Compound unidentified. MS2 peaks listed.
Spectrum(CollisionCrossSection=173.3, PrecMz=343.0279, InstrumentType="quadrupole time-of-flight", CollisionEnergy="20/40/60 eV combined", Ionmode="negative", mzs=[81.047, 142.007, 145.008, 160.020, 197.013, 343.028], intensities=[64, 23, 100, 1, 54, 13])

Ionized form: [M-H]-
Going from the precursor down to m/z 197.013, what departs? C4H6N2O2S
Formula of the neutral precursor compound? C12H13ClN4O4S
From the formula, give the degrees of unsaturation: 8
Top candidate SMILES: Cn1cnc(S(=O)(=O)NCC(=O)Nc2ccc(Cl)cc2O)c1
